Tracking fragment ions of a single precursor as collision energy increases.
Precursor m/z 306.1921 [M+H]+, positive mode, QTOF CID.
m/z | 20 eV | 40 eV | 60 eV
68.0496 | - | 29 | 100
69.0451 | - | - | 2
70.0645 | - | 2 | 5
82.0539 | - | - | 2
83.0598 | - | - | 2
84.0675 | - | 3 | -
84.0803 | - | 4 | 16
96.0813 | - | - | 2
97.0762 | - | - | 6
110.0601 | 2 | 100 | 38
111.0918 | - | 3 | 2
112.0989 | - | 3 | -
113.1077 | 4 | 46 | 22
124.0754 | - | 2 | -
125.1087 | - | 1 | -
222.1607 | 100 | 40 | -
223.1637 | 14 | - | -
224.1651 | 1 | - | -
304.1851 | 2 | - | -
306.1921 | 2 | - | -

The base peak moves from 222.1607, C12H20N3O+, at the lowest energy to 68.0496, C4H6N+, at the highest.
Label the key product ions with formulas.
222.1607 C12H20N3O+, 113.1077 C6H13N2+, 110.0601 C6H8NO+, 84.0803 C5H10N+, 68.0496 C4H6N+
Predicted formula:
C15H23N5O2
Output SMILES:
Cc1nnc(C(C)N2CCN(Cc3c(C)noc3C)CC2)o1
